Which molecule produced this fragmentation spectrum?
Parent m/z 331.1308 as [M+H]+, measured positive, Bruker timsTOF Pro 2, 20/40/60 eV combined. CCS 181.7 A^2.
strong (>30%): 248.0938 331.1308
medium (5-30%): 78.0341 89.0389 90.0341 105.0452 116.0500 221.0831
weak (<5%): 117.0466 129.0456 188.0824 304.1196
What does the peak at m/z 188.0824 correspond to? C10H10N3O+
Assign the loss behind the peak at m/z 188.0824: C8H5N3
What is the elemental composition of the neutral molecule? C18H14N6O
Canonical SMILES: Cc1cc(Oc2ccc(-n3cncn3)cc2)nc(-c2ccccn2)n1
